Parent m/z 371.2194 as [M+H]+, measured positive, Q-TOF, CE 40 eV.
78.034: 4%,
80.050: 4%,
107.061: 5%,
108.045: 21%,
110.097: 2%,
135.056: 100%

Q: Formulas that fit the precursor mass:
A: C19H26N6O2 (+1.1 ppm), C16H30N6O2S (-8.0 ppm), C19H31FN2O2S (+8.4 ppm); 52 CHNOPSFCl formulas within 10 ppm
Q: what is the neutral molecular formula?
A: C19H26N6O2
Q: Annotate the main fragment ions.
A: 135.056 C7H7N2O+, 108.045 C6H6NO+, 107.061 C6H7N2+
Q: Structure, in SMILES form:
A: CNc1ncccc1C(=O)N1CCC(C2CC2)C1c1n[nH]c(=O)n1C(C)C
